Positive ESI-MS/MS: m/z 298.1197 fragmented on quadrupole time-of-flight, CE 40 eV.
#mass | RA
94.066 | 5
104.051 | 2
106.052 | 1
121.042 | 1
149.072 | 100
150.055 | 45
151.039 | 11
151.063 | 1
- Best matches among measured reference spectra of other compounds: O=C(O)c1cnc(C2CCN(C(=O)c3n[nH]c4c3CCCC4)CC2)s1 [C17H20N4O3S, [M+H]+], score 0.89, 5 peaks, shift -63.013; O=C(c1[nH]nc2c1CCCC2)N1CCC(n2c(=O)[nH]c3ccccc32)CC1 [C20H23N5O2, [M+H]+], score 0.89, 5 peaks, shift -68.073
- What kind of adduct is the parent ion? [M+H-H2O]+
- Formulas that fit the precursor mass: C16H17N3O4 (+3.4 ppm), C12H21F3NO3P (+5.9 ppm), C16H18ClN5 (-6.6 ppm); 44 CHNOPSFCl formulas within 10 ppm
- Molecular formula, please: C16H17N3O4
- Peak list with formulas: 151.039 C8H7O3+, 150.055 C8H8NO2+, 149.072 C8H9N2O+, 94.066 C6H8N+
- Structure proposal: COc1cc(NC(=O)c2n[nH]c3c2CCCC3)ccc1C(=O)O
- Structure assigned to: 2-methoxy-4-(4,5,6,7-tetrahydro-1H-indazole-3-amido)benzoic acid
